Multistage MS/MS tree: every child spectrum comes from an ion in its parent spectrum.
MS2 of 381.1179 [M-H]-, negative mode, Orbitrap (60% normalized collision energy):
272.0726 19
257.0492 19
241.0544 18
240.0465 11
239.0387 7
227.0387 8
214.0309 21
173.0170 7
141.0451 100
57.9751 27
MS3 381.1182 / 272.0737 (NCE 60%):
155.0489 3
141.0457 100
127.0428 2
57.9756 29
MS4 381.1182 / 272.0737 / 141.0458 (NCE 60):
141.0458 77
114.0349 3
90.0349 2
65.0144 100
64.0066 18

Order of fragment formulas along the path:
C20H18FN4OS-, minus C7H6F gives C13H12N4OS-
formula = C20H19FN4OS
smiles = c1(SCc2ccccc2F)nnc(-c2c[nH]c3ccccc23)n1CCOC
